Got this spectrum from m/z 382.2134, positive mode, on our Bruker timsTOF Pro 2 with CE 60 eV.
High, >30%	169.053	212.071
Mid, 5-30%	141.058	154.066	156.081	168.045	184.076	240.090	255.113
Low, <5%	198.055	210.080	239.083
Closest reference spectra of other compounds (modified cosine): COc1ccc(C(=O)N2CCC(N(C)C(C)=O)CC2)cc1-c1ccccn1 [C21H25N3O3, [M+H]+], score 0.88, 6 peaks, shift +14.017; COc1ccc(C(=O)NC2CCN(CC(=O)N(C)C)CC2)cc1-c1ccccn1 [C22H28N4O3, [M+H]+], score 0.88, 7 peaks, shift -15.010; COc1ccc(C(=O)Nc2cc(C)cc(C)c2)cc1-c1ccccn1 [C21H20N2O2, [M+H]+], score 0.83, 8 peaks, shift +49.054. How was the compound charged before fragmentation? [M+H]+. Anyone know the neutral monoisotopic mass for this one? 381.2052. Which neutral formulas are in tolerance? C22H27N3O3 (+2.3 ppm), C21H32ClNO3 (-2.5 ppm), C27H27NO (-8.2 ppm), C20H26F3N3O (+8.7 ppm), C10H24F5N9O (+9.8 ppm); 51 CHNOPSFCl formulas within 10 ppm. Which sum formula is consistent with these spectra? C22H27N3O3. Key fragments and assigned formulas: 240.090 C14H12N2O2+, 212.071 C13H10NO2+, 184.076 C12H10NO+, 169.053 C11H7NO+, 141.058 C10H7N+. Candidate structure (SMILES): CCCN1CCN(C(=O)c2ccc(OC)c(-c3ccccn3)c2)C(C)(C)C1=O. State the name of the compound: 4-[4-methoxy-3-(pyridin-2-yl)benzoyl]-3,3-dimethyl-1-propylpiperazin-2-one.
